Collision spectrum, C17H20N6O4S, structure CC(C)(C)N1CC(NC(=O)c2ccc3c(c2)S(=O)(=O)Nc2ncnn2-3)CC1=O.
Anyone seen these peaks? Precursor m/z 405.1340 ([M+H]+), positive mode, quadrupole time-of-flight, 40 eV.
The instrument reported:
84.045:100 175.062:4 202.074:5 218.068:3 249.008:32 266.035:45
CCS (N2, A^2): 204.3
